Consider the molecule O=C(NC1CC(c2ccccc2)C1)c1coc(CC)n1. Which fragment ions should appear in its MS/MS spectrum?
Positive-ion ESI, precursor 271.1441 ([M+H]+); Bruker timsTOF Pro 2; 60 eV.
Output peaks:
77.040 2 C6H5+
91.055 100 C7H7+
96.046 3 C5H6NO+
103.055 3 C8H7+
115.055 31 C9H7+
116.063 22 C9H8+
127.055 5 C10H7+
128.063 11 C10H8+
129.070 6 C10H9+
